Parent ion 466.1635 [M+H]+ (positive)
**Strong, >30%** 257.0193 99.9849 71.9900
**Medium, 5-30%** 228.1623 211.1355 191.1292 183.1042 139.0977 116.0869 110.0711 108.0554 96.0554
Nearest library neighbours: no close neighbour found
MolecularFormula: C20H22F3N7OS
Groups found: amide; primary amine; benzene ring; pyrazole; thiazole; aryl fluoride
Structure, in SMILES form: Cn1ncc(NC(=O)c2nc(-c3c(F)cccc3F)sc2N)c1N1CCC(N)C(F)CC1
Instrument: Orbitrap ID-X
Which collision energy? 60% (normalized)
